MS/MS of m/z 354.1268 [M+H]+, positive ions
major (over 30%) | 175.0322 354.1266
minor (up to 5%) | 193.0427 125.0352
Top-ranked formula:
C16H17F2N3O4
Assign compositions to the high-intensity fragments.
175.0322 C6H5F2N2O2+
Resolved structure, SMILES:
COc1ccc2c(c1)N(C(=O)c1cc(OC(F)F)n(C)n1)CC(C)O2
Chemical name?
4-[5-(difluoromethoxy)-1-methyl-1H-pyrazole-3-carbonyl]-6-methoxy-2-methyl-3,4-dihydro-2H-1,4-benzoxazine
MS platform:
Bruker timsTOF Pro 2
Energy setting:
20 eV
Collision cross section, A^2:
173.3
